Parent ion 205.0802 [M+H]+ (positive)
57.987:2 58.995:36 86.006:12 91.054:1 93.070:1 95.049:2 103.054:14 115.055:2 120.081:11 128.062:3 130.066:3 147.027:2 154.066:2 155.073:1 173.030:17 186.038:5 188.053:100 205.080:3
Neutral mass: 204.0721. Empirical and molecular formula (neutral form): C11H12N2S. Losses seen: H3N (ammonia) to 188.053. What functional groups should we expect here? primary amine, benzene ring, thiazole. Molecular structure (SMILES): NC(Cc1ccccc1)c1nccs1. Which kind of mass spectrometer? Orbitrap ID-X. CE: stepped or merged NCE 15/20/60.
